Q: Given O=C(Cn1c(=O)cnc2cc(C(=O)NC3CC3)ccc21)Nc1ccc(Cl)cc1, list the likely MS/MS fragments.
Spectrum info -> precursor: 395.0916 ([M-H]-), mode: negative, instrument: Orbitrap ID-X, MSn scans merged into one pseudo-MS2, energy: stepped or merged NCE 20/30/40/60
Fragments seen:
82.0292 [7];
102.0345 [16];
129.0453 [22];
131.0609 [29];
143.0608 [13];
144.0322 [18];
157.0399 [12];
158.0478 [7];
159.0555 [63];
171.0556 [51];
185.0347 [56];
189.0659 [24];
199.0503 [68];
203.0448 [10];
214.0374 [7];
215.0812 [11];
228.0762 [7];
242.0919 [33];
250.0610 [26];
268.0713 [100]
